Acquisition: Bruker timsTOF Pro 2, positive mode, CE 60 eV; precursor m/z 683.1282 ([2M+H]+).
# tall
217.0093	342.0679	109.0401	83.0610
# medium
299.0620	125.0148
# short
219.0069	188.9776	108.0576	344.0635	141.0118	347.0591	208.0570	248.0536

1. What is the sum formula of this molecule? C14H16ClN3O3S
2. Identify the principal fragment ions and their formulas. 125.0148 C7H6Cl+, 109.0401 C5H5N2O+, 83.0610 C4H7N2+
3. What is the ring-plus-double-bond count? 8
4. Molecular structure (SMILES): CCS(=O)(=O)c1cc(Cl)cc(CNC(=O)c2cnn(C)c2)c1
